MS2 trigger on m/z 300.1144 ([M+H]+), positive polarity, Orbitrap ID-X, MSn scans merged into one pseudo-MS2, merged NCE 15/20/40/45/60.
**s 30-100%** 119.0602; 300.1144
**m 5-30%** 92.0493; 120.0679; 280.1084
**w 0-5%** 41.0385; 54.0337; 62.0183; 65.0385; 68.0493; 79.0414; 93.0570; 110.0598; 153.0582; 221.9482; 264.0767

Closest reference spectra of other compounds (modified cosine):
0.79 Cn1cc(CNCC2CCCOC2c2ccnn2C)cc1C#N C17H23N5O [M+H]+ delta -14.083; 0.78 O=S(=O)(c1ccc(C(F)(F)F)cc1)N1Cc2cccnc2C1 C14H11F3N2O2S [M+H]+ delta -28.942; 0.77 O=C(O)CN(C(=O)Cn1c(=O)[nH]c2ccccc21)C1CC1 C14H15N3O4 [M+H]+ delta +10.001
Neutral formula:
C16H14FN3O2
Write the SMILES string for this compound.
O=C(c1ccnc(C2CC2)n1)N1CCOc2cccc(F)c21
